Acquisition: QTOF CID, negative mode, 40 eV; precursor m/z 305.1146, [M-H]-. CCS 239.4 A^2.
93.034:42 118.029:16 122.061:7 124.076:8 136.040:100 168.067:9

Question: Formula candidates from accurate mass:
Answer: C15H18N2O5 (+1.0 ppm), C8H15F5N6O (-2.9 ppm), C12H22ClF3O3 (+3.0 ppm), C15H18F4O2 (-7.9 ppm); 39 CHNOPSFCl formulas within 10 ppm
Question: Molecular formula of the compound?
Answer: C15H18N2O5
Question: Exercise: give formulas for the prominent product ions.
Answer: 136.040 C7H6NO2-; 118.029 C7H4NO-; 93.034 C6H5O-
Question: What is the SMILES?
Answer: c1(C(N)=O)ccc(OCCC(=O)N2CCCC2C(=O)O)cc1
